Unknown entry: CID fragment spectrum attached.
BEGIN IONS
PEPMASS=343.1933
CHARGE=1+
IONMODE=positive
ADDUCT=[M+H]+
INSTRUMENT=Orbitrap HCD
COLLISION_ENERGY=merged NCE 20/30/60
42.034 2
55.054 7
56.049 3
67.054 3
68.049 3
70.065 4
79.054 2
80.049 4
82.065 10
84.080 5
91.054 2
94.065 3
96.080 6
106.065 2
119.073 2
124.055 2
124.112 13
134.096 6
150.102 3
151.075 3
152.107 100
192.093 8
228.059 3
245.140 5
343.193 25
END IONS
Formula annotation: C19H23FN4O. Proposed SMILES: N(C(=O)C1CCN(C2CC2)CC1)c1cc(C)nn1-c1ccccc1F.
